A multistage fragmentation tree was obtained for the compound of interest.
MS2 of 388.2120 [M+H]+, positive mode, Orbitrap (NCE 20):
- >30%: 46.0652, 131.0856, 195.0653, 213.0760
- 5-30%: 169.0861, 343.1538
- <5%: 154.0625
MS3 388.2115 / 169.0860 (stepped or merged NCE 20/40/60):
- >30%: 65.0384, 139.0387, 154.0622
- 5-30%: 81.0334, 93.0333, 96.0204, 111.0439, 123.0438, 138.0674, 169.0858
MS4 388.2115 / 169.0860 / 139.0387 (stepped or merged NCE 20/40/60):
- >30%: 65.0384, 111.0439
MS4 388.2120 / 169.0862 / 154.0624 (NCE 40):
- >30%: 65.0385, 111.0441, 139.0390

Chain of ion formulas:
C22H30NO5+, minus C13H17NO2 gives C9H13O3+, minus C2H6 gives C7H7O3+
C22H30NO5+, minus C13H17NO2 gives C9H13O3+, minus CH3 gives C8H10O3+
Q: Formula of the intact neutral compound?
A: C22H29NO5
Q: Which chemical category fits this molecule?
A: Benzoic acids and derivatives
Q: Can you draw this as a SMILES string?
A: CCC(COC(=O)c1cc(OC)c(OC)c(OC)c1)(c1ccccc1)N(C)C
